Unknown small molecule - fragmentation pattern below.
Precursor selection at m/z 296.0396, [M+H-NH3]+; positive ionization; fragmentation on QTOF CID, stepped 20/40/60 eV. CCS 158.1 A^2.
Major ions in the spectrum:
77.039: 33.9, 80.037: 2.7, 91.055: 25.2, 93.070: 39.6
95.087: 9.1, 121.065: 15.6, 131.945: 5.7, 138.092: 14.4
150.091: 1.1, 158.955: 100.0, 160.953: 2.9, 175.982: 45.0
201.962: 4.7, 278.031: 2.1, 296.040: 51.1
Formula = C12H17BrN4O
Smiles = NC1CC2CC(C(=O)NCc3[nH]ncc3Br)CC12
